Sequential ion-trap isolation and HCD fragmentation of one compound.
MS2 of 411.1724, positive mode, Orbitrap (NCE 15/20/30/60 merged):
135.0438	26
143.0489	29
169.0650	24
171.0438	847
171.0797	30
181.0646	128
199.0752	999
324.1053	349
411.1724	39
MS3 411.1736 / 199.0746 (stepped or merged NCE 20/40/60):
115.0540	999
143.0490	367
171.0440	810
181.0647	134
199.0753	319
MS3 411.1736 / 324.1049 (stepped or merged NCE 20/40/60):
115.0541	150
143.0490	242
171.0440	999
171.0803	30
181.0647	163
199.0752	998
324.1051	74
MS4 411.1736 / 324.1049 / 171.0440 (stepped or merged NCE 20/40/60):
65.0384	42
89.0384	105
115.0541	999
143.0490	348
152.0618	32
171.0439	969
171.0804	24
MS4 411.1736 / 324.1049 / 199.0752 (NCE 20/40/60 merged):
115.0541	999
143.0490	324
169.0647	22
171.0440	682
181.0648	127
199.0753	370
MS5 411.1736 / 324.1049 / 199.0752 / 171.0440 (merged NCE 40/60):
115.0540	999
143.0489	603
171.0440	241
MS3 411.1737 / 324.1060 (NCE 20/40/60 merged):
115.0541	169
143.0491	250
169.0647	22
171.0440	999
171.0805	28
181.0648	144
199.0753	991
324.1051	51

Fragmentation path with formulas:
C23H27N2O3S+, minus C10H16N2OS gives C13H11O2+
C23H27N2O3S+, minus C4H9NO gives C19H18NO2S+, minus C8H11NS gives C11H7O2+
C23H27N2O3S+, minus C4H9NO gives C19H18NO2S+, minus C6H7NS gives C13H11O2+, minus C2H4 gives C11H7O2+
{"adduct": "[M+H]+", "formula": "C23H26N2O3S", "smiles": "c1ccc(C(CNC(=O)c2c(OCC)ccc3ccccc23)N2CCOCC2)s1"}
